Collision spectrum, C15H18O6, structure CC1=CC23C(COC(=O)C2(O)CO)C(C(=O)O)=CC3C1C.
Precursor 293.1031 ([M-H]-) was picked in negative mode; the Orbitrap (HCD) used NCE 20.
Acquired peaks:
big peaks (>30%): 293.1015 [C15H17O6-]
mid-size peaks (5-30%): 249.1120 [C14H17O4-],103.0033 [C3H3O4-],219.1017 [C13H15O3-],145.1020 [C11H13-],263.0911 [C14H15O5-]
small peaks (<5%): 231.1016 [C14H15O3-],187.1122 [C13H15O-],147.1176 [C11H15-]
